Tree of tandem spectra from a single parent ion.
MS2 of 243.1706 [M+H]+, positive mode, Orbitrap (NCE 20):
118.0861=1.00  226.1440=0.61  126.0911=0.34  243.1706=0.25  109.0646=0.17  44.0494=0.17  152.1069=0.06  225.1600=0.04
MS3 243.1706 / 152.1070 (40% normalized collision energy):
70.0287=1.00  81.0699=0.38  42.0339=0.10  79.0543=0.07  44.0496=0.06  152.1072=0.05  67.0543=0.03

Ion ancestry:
C12H23N2O3+, minus C3H9NO2 gives C9H14NO+
Which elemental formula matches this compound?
C12H22N2O3
Compound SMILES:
C1CCC(CN)C1C(=O)NC(C)C(=O)OCC
